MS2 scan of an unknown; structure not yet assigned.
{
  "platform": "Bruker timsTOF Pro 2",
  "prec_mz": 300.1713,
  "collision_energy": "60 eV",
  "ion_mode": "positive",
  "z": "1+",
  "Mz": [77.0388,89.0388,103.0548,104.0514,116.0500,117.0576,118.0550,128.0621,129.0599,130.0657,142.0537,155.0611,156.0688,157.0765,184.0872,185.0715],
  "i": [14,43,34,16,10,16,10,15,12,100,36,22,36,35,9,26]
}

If [M+H]+ is correct, the neutral compound is 300.1713 - 1.0073 = 299.1640 Da.
Considering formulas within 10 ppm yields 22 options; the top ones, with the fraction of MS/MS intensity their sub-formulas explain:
C10H21N9S -0.1 ppm, 54%
C8H23FN7O2P +1.8 ppm, 57%
C17H21N3O2 +2.2 ppm, 91%
C10H18FN9O +7.3 ppm, 82%
C12H19F2N7 -9.9 ppm, 70%
Chosen: C17H21N3O2. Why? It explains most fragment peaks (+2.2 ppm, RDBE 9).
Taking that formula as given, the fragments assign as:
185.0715 C11H9N2O+, loss of C6H13NO
157.0765 C10H9N2+, loss of C7H13NO2
156.0688 C10H8N2+, loss of C7H14NO2
142.0537 C9H6N2+, loss of C8H16NO2
130.0657 C9H8N+, loss of C8H14N2O2
103.0548 C8H7+, loss of C9H15N3O2
89.0388 C7H5+, loss of C10H17N3O2
These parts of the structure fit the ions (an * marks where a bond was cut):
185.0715 *C(=O)c1ccc(-n2cccn2)c(C)c1
157.0765 *c1ccc(-n2cccn2)c(C)c1
156.0688 *c1ccc(-n2cccn2)c(C)c1
142.0537 *c1ccc(-n2cccn2)c(*)c1
In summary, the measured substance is Cc1cc(C(=O)NC2COCC2(C)C)ccc1-n1cccn1, of composition C17H21N3O2.
